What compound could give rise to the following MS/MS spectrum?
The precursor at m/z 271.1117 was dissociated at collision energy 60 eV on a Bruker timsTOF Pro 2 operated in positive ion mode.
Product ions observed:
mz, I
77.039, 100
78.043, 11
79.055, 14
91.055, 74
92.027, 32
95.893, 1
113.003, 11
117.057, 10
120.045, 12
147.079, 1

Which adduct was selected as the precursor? [M+H]+. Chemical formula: C12H18N2O3S. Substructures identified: primary amine, sulfonamide, benzene ring. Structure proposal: CCOc1cccc(S(=O)(=O)NC2CC(N)C2)c1.
